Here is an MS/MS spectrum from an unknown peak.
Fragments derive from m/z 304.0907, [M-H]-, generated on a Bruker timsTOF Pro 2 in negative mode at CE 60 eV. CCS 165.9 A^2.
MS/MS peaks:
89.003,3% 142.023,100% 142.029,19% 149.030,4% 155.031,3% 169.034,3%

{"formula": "C15H13F2N3O2", "groups": "urea, benzene ring, pyridine, aryl fluoride", "smiles": "O=C(NCc1cccnc1)NC1COc2cc(F)cc(F)c21"}
